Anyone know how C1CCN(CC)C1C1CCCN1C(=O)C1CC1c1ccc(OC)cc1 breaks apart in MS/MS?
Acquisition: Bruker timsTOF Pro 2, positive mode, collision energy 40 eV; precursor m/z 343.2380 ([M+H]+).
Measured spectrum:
Peak: 79.0543, Intensity: 10 = C6H7+
Peak: 91.0543, Intensity: 8 = C7H7+
Peak: 95.0856, Intensity: 9 = C7H11+
Peak: 98.0967, Intensity: 24 = C6H12N+
Peak: 112.1125, Intensity: 13 = C7H14N+
Peak: 121.0655, Intensity: 6 = C8H9O+
Peak: 124.1127, Intensity: 54 = C8H14N+
Peak: 147.0813, Intensity: 35 = C10H11O+
Peak: 148.0784, Intensity: 19
Peak: 152.1443, Intensity: 8 = C10H18N+
Peak: 157.0655, Intensity: 10 = C11H9O+
Peak: 160.0525, Intensity: 53 = C10H8O2+
Peak: 169.1705, Intensity: 31 = C10H21N2+
Peak: 175.0762, Intensity: 100 = C11H11O2+
Peak: 286.1795, Intensity: 8 = C18H24NO2+
Peak: 343.2382, Intensity: 28 = C21H31N2O2+
Ion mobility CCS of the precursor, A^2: 190.8
